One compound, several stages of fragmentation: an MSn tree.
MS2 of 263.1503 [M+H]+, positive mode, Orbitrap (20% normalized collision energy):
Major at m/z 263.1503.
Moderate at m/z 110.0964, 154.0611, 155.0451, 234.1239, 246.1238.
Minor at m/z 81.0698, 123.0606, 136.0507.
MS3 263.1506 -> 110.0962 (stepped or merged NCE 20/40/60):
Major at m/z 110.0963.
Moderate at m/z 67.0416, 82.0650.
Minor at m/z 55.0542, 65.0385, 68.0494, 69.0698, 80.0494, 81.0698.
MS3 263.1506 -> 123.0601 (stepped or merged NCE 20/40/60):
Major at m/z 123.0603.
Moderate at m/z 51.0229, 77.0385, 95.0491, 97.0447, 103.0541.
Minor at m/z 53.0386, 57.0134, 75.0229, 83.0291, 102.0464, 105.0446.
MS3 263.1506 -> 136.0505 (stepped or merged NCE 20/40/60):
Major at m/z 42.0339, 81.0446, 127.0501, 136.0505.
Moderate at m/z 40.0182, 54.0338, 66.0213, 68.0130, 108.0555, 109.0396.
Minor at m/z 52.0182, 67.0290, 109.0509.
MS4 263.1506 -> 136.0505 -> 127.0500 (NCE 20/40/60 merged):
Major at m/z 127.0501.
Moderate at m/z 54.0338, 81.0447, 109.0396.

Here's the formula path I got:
C13H19N4O2+ -(C6H7N3O2)-> C7H12N+
C13H19N4O2+ -(C7H13NO)-> C6H6N3O+
formula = C13H18N4O2
smiles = Cn1cc(C(=O)NC2CCNC23CCC3)ncc1=O
